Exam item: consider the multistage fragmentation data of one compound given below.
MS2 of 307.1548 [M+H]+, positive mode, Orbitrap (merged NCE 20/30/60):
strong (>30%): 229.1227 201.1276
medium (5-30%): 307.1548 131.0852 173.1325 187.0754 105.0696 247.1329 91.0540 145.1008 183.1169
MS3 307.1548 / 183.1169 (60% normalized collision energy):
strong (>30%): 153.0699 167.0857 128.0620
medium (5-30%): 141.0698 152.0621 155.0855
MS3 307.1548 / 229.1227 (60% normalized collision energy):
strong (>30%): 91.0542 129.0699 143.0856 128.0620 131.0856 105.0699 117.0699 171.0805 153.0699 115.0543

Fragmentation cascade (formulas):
C17H23O5+, minus C3H8O5 gives C14H15+
C17H23O5+, minus C2H6O3 gives C15H17O2+
- What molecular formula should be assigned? C17H22O5
- Class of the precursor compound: Prenol lipids / Terpene lactones
- Chemical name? (9a-hydroxy-3,8a-dimethyl-5-methylidene-2-oxo-4,4a,6,7,8,9-hexahydrobenzo[f][1]benzofuran-8-yl) acetate
- Suggested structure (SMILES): C=C1CCC(OC(C)=O)C2(C)CC3(O)OC(=O)C(C)=C3CC12
- Family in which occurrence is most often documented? Apiaceae
